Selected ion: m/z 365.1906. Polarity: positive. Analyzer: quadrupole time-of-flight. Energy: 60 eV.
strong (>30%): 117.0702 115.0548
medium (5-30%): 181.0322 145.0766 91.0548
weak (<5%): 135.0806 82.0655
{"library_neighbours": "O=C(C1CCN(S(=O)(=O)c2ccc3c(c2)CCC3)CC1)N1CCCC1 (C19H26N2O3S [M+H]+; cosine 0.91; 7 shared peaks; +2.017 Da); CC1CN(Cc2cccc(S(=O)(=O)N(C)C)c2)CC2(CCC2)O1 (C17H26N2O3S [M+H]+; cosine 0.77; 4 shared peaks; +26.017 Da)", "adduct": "[M+H]+", "formula": "C19H28N2O3S", "fragments": "117.0702 C9H9+; 115.0548 C9H7+; 91.0548 C7H7+", "diagnostic_ions": "91.0548 = benzyl/tropylium", "smiles": "CC(C)(C)NC(=O)C1CCN(S(=O)(=O)c2ccc3c(c2)CCC3)CC1"}
